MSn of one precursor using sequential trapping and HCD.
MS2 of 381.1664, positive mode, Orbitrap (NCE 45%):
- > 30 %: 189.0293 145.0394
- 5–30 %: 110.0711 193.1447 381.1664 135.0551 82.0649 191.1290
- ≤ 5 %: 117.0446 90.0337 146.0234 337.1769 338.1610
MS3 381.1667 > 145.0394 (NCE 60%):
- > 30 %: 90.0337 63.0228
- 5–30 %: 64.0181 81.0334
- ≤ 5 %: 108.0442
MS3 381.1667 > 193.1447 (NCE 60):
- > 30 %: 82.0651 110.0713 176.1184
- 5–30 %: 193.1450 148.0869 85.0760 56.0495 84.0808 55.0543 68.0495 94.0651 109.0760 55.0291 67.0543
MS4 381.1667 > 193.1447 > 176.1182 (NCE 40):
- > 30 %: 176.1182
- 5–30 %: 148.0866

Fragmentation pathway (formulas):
C19H21N6O3+ -(C11H16N4O2)-> C8H5N2O+
C19H21N6O3+ -(C9H4N2O3)-> C10H17N4+ -(H3N)-> C10H14N3+
Identify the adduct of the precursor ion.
[M+H]+
Molecular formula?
C19H20N6O3
Output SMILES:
n1nc(C2CCN(C(=O)c3cccc(-c4noc(=O)[nH]4)c3)CC2)n2c1CCC2
